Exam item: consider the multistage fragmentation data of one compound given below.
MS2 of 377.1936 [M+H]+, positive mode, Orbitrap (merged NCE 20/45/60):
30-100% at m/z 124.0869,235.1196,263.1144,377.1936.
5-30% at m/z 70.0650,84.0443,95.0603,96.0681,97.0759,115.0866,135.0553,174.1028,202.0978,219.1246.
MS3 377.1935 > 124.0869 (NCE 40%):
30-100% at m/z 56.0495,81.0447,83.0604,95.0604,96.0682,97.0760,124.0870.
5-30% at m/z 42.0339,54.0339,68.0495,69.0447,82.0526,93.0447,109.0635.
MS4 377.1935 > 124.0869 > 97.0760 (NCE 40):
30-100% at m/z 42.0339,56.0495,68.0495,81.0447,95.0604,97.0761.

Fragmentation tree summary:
C17H25N6O4+ -(C11H15N3O4)-> C6H10N3+ -(CHN)-> C5H9N2+
FORMULA	C17H24N6O4
SMILES	C(=O)(NC(Cc1cncn1C)C(=O)N1CCCC1C(N)=O)C1CCC(=O)N1
NAME	L-Prolinamide,5-oxo-L-prolyl-3-methyl-L-histidyl-
